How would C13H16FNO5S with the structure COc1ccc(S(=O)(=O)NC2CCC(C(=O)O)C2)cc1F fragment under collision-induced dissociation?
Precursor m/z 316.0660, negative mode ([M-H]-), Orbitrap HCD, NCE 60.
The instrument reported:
idx | mz | Abund % | Ion
:-: | :-: | :-: | :-:
1 | 125.0277 | 100 | 
2 | 188.9895 | 33 | 
3 | 204.0129 | 18 | 
4 | 126.0117 | 11 | 
5 | 137.0402 | 7 | 
6 | 63.9619 | 4 | O2S-
7 | 164.0512 | 4 | 
8 | 110.0169 | 4 | C6H3FO-
9 | 111.0247 | 3 | C6H4FO-
10 | 64.9698 | 3 | HO2S-
